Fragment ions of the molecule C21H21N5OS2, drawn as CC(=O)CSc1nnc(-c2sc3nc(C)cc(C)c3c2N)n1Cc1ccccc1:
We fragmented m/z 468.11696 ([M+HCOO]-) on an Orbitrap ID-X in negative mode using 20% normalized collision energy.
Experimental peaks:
44.99765 745, 365.07626 999, 422.11054 516 "C21H20N5OS2-"
